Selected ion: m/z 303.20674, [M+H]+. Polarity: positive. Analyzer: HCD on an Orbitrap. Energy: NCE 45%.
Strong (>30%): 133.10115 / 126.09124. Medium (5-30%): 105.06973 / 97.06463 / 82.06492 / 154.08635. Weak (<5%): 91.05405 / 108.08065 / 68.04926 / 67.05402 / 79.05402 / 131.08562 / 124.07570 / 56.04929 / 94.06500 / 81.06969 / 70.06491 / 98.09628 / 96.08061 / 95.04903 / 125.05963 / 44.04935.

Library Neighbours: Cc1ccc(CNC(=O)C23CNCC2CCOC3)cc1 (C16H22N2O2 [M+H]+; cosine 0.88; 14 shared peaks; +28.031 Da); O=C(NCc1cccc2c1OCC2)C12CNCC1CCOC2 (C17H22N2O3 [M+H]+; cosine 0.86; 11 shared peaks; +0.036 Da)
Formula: C18H26N2O2
Fragments: 154.08635 C8H12NO2+; 133.10115 C10H13+; 126.09124 C7H12NO+; 105.06973 C8H9+; 97.06463 C6H9O+; 91.05405 C7H7+; 82.06492 C5H8N+
Diagnostic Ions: 91.05405 = benzyl/tropylium
Groups: amide, secondary amine, benzene ring, pyrrolidine
Name: rac-(3aR,7aR)-N-{[4-(propan-2-yl)phenyl]methyl}-octahydropyrano[3,4-c]pyrrole-7a-carboxamide
Smiles: CC(C)c1ccc(CNC(=O)C23CCOCC2CNC3)cc1
